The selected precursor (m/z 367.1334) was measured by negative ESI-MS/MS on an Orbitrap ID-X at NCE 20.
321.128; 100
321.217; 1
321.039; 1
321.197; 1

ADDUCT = [M+HCOO]-
CANDIDATE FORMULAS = C16H22N2O3S (+0.3 ppm), C14H24F2N2S2 (+0.9 ppm), C10H23N6O2PS (+3.5 ppm); 21 CHNOPSFCl formulas within 5 ppm
FORMULA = C16H22N2O3S
FRAGMENTS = 321.128 C16H21N2O3S-
RDBE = 7
GROUPS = amide, sulfonamide, benzene ring
SMILES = c1ccc(C(=O)NC2CC23CCCCC3)cc1CS(N)(=O)=O
